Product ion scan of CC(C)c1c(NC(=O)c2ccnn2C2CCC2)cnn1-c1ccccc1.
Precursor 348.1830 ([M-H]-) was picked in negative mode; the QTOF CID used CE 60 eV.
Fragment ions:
66.035  284
67.030  999
94.066  409
102.035  76
129.046  39
157.040  380
157.067  86
171.092  43
Collision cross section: 194.3
